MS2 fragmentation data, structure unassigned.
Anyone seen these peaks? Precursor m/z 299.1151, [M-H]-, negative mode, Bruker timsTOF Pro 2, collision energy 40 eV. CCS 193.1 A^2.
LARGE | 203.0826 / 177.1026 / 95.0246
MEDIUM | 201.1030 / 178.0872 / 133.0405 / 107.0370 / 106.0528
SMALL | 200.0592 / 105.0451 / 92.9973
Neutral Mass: 300.1222
Precursor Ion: C15H15N4O3-
Formula: C15H16N4O3
Rdbe: 10
Groups: amide, benzene ring
Smiles: CC(C)C(=O)Nc1ccc(NC(=O)c2ccc(=O)[nH]n2)cc1
